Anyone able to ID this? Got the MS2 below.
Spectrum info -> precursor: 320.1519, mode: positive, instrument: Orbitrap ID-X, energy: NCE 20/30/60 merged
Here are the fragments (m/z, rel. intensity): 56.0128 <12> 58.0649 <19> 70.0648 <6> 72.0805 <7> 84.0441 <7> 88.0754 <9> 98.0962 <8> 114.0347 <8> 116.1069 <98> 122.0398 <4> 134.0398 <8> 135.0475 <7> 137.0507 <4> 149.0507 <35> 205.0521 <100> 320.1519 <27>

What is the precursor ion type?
[M+H]+
Neutral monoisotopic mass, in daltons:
319.1445
What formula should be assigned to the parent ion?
C15H19FN5O2+
Give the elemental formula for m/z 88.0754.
C4H10NO+
What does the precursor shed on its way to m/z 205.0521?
C6H13NO
Q: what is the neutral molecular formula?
C15H18FN5O2
Structural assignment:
CC1COCCCN1C(=O)Nc1ccn(-c2ncccc2F)n1
